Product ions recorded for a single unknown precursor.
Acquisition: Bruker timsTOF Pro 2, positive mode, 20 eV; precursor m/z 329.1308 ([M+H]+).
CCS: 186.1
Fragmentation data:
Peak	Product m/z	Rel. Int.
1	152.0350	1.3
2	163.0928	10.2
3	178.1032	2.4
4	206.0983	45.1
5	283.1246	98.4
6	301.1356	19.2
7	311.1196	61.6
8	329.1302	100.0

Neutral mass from [M+H]+: 329.1308 - 1.0073 = 328.1235 Da.
formula_candidates=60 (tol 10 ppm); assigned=C18H17FN2O3; error=+3.7 ppm; rdbe=11
Interpretation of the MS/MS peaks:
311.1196 C18H16FN2O2+, loss of water (H2O)
301.1356 C17H18FN2O2+, loss of carbon monoxide (CO)
283.1246 C17H16FN2O+, loss of formic acid (or H2O + CO) (CH2O2)
206.0983 C12H13FNO+, loss of C6H5NO2
163.0928 C11H12F+, loss of C7H6N2O3
The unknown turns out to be 5-[4-(4-fluorophenyl)-2-methylpyrrolidine-1-carbonyl]pyridine-2-carboxylic acid; its formula is C18H17FN2O3 and its SMILES is CC1CC(c2ccc(F)cc2)CN1C(=O)c1ccc(C(=O)O)nc1.
